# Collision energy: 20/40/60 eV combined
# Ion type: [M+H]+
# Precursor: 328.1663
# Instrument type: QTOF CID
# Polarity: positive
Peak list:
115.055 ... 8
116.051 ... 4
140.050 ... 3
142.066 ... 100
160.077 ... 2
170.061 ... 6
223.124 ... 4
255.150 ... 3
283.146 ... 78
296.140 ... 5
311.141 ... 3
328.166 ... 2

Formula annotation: C18H21N3O3
Assigned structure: c12ccc(C)cc1ccc(C(=O)N1CCCC1(COC)C(N)=O)n2
